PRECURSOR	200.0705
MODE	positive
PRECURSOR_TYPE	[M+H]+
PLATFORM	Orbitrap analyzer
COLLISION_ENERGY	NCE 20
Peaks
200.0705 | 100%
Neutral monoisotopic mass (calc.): 199.0633
Molecular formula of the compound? C12H9NO2
Annotated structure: O=C(O)c1ccncc1-c1ccccc1
Name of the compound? 3-Phenylisonicotinic acid
